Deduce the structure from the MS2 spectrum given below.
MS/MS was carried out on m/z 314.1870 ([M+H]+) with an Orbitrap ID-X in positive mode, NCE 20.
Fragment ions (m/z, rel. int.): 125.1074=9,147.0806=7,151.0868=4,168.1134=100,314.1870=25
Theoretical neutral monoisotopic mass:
313.1790
Elemental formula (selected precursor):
C18H24N3O2+
Product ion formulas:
168.1134 C8H14N3O+, 151.0868 C8H11N2O+, 147.0806 C10H11O+, 125.1074 C7H13N2+
Formula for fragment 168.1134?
C8H14N3O+
Lost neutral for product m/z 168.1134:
C10H10O
Neutral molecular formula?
C18H23N3O2
What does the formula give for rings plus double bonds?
9
What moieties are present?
amide, benzene ring, pyrazole
Molecular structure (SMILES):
CCn1nc(C)c(C(=O)NC2COc3c2ccc(C)c3C)c1C
